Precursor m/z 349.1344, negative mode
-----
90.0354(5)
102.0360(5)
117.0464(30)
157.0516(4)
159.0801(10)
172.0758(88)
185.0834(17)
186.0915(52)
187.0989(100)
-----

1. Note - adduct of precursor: [M-H]-
2. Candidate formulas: C16H22N4O3S (+1.2 ppm), C12H26F3N2O2PS (+3.4 ppm), C16H27FO3S2 (+8.9 ppm); 73 CHNOPSFCl formulas within 10 ppm
3. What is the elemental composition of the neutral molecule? C16H22N4O3S
4. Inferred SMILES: c1(NS(=O)(=O)CC2CCCCO2)ccccc1-c1nc(CC)n[nH]1
5. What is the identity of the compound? N-[2-(3-ethyl-1H-1,2,4-triazol-5-yl)phenyl]-1-(oxan-2-yl)methanesulfonamide
6. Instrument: Bruker timsTOF Pro 2
7. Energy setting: 60 eV
8. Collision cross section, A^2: 182.0
